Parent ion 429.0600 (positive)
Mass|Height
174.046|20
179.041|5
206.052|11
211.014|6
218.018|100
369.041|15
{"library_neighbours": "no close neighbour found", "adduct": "[M+H]+", "neutral_mass": "428.0530", "formula": "C18H10F6N4S", "rdbe": "13", "smiles": "FC(F)(F)c1ccc(Nc2nc(-c3c(C(F)(F)F)nc4ccccn34)cs2)cc1", "name": "Antitumor Compound 1", "instrument": "Orbitrap ID-X", "collision_energy": "NCE 60%"}
